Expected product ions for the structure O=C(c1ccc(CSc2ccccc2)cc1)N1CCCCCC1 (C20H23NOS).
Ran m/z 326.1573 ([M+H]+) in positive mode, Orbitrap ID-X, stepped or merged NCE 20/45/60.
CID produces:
326.157	84
227.053	7
217.146	73
199.057	3
189.151	3
138.128	3
126.091	2
118.041	100
98.096	3
90.046	16
66.046	3
55.054	4
